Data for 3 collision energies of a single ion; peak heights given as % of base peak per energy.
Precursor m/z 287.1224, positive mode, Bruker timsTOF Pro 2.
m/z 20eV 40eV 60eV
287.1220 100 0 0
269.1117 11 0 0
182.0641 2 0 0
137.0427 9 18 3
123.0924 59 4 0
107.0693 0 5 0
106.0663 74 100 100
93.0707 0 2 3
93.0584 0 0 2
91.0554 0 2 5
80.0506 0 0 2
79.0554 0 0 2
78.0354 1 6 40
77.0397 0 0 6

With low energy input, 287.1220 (C16H19N2OS+) is the prominent product ion; with high energy input, 106.0663 (C7H8N+) is.
Precursor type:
[M+H]+
Which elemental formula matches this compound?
C16H18N2OS
Any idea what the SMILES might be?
Cc1ccccc1SCC(=O)NC(C)c1ccccn1
